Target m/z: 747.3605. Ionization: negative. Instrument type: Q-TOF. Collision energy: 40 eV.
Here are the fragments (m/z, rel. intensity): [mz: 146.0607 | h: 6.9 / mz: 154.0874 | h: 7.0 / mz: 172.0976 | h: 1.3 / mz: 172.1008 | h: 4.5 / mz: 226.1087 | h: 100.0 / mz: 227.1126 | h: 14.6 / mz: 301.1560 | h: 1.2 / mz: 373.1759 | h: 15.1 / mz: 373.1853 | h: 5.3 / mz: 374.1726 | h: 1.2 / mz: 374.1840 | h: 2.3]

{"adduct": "[2M-H]-", "formula": "C20H26N2O5", "fragments": "373.1759 C20H25N2O5-, 226.1087 C11H16NO4-, 154.0874 C8H12NO2-", "smiles": "O=C(O)CCN(CC1CCCO1)C(=O)CCN1C(=O)CCc2ccccc21", "name": "3-[3-(2-oxo-1,2,3,4-tetrahydroquinolin-1-yl)-N-[(oxolan-2-yl)methyl]propanamido]propanoic acid"}
